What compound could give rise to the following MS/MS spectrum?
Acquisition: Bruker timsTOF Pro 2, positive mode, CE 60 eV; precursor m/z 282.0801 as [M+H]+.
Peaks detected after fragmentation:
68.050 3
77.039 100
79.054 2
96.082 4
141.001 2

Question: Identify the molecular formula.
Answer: C13H15NO4S
Question: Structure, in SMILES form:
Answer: O=C(O)C1C2CCC(C2)N1S(=O)(=O)c1ccccc1
